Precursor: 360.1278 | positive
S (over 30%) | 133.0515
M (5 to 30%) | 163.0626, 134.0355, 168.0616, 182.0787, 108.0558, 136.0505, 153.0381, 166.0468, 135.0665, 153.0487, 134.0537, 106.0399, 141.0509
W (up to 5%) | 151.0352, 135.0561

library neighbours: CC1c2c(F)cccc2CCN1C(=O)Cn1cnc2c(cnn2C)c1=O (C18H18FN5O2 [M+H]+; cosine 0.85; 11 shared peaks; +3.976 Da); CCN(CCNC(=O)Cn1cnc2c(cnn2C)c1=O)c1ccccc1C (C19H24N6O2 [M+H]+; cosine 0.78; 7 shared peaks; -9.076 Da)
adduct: [M+H]+
formula: C17H15F2N5O2
fragments: 182.0787 C10H10F2N+, 168.0616 C9H8F2N+, 166.0468 C9H6F2N+, 153.0381 C8H5F2N+, 135.0665 C6H7N4+
smiles: Cn1ncc2c(=O)n(CC(=O)N3CCc4c(F)ccc(F)c4C3)cnc21
instrument: Bruker timsTOF Pro 2
collision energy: 60 eV
ccs: 188.5
